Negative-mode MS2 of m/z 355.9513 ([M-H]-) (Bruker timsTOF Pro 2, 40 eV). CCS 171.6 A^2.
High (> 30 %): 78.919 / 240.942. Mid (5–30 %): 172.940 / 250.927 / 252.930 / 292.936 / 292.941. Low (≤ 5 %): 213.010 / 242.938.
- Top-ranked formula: C12H9BrFN3O2S
- Are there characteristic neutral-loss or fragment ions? 78.919 = bromide
- Name: 5-bromo-N-[4-(carbamoylmethyl)-1,3-thiazol-2-yl]-2-fluorobenzamide
- Identify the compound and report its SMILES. NC(=O)Cc1csc(NC(=O)c2cc(Br)ccc2F)n1
